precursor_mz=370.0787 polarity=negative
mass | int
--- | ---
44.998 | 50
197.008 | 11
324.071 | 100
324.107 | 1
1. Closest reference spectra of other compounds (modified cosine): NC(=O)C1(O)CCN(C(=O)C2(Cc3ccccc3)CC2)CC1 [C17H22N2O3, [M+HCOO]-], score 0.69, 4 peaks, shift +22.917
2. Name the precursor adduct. [M+HCOO]-
3. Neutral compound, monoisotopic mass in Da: 325.0805
4. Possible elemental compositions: C12H15ClF3N3O2 (0.0 ppm), C11H16FNO9 (-1.3 ppm), C13H19ClF2NO2P (-1.5 ppm); 32 CHNOPSFCl formulas within 5 ppm
5. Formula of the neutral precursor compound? C12H15ClF3N3O2
6. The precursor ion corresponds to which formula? C13H16ClF3N3O4-
7. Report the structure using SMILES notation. Cc1c(Cl)c(C(F)(F)F)nn1CC(=O)NCC1CCCO1
8. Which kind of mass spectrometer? Orbitrap ID-X
9. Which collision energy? 15% (normalized)
